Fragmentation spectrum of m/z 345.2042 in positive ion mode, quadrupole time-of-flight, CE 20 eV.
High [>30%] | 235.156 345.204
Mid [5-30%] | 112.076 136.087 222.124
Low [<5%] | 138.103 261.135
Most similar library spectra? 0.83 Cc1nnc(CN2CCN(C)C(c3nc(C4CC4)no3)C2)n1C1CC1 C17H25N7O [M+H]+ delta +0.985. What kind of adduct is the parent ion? [M+H]+. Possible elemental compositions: C12H27F3N6S (-0.2 ppm), C17H24N6O2 (+2.5 ppm), C16H31F3O2S (-8.0 ppm), C19H33ClOS (+8.3 ppm), C25H25F (+8.4 ppm); 38 CHNOPSFCl formulas within 10 ppm. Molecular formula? C17H24N6O2. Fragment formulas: 235.156 C12H19N4O+; 222.124 C11H16N3O2+; 136.087 C7H10N3+; 112.076 C6H10NO+. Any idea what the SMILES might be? CC1OCCN(Cc2nnc(C3CC3)n2C)C1c1nc(C2CC2)no1.
